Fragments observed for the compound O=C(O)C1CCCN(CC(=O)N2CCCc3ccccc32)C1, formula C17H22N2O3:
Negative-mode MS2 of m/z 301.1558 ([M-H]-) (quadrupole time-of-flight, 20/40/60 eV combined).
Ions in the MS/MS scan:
124.0778   9 = C7H10NO-; 130.0665   9 = C9H8N-; 132.0790   14; 140.0713   100 = C7H10NO2-; 168.0675   7 = C8H10NO3-; 206.0397   11; 301.1552   36
